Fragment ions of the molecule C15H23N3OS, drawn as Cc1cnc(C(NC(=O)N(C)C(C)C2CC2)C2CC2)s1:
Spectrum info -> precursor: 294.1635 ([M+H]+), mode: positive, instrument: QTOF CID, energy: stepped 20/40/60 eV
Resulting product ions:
69.070:2 100.113:7 112.023:3 137.030:18 150.038:22 152.054:100 154.050:6 195.060:27 226.101:2 294.167:2
Ion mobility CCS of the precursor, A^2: 170.3
